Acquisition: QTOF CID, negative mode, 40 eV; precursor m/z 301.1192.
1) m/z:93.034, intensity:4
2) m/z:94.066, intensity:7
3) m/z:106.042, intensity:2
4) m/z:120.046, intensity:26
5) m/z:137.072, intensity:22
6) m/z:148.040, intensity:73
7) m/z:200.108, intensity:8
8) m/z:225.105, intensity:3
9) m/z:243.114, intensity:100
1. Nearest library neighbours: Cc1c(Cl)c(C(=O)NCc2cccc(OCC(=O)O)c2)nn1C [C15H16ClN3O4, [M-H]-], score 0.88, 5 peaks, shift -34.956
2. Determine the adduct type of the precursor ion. [M-H]-
3. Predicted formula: C16H18N2O4
4. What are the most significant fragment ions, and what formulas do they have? 243.114 C14H15N2O2-, 148.040 C8H6NO2-, 120.046 C7H6NO-
5. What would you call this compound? 2-(3-{[(1,5-dimethyl-1H-pyrrol-2-yl)formamido]methyl}phenoxy)acetic acid
6. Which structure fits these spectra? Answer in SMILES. Cc1ccc(C(=O)NCc2cccc(OCC(=O)O)c2)n1C
